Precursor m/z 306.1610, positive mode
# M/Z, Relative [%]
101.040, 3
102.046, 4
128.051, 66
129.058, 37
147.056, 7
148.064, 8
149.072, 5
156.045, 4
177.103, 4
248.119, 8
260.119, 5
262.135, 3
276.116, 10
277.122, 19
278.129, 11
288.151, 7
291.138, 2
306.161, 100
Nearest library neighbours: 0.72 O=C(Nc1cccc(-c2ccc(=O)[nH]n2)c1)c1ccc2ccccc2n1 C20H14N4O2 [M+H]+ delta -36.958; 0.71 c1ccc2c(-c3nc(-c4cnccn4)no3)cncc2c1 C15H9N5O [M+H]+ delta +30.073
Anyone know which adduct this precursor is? [M+H]+
Neutral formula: C19H19N3O
Composition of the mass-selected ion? C19H20N3O+
Which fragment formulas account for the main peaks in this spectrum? 278.129 C17H16N3O+, 277.122 C17H15N3O+, 276.116 C17H14N3O+, 248.119 C16H14N3+, 148.064 C8H8N2O+, 147.056 C8H7N2O+, 129.058 C9H7N+, 128.051 C9H6N+
Which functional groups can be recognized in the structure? amide; aniline nitrogen; benzene ring; pyridine
What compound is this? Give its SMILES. CCN(C)c1cccc(NC(=O)c2ccc3ccccc3n2)c1
Instrument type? Bruker timsTOF Pro 2
Energy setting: stepped 20/40/60 eV
CCS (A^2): 182.4
